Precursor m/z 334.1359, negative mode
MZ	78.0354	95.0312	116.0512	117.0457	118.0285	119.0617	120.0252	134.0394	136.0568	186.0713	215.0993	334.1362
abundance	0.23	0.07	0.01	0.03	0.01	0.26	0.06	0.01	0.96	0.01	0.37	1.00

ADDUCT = [M-H]-
CANDIDATE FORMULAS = C20H18FN3O (-0.6 ppm), C11H25Cl2F2N5 (-7.0 ppm), C14H25NO6S (+8.7 ppm); 46 CHNOPSFCl formulas within 10 ppm
FORMULA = C20H18FN3O
FRAGMENTS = 215.0993 C13H12FN2-; 136.0568 C8H7FN-; 119.0617 C7H7N2-
RDBE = 13
SMILES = CN(C(=O)Nc1ccccc1)C(c1ccc(F)cc1)c1cccnc1
INSTRUMENT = Bruker timsTOF Pro 2
COLLISION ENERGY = 20 eV
CCS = 183.9
